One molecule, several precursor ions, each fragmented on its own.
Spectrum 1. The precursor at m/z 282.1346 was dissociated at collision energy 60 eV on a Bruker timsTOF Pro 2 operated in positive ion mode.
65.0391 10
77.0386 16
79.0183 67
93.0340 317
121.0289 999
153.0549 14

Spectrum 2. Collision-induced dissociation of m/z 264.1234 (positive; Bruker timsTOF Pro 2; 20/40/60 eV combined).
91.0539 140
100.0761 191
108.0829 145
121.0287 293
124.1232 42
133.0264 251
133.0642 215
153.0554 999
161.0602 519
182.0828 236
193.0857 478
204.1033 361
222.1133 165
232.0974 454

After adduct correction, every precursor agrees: 281.1273 from 282.1346 as [M+H]+; 281.1267 from 264.1234 as [M+H-H2O]+.
formula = C14H19NO5
fragments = from the [M+H-H2O]+ precursor, 232.0974 C13H14NO3+, 204.1033 C12H14NO2+, 193.0857 C11H13O3+, 153.0554 C8H9O3+, 121.0287 C7H5O2+
smiles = COC(=O)c1cc(CN(C)C(=O)C2(CO)CC2)oc1C
